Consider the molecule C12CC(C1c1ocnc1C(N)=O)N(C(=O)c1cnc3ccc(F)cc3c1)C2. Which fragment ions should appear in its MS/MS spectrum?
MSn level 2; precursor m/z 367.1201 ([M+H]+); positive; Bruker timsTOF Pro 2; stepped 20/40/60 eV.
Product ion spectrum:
106.029   0.073, 126.035   0.075, 134.025   0.281,
146.041   0.913, 151.051   0.218, 174.036   1.000,
203.061   0.056, 367.121   0.420
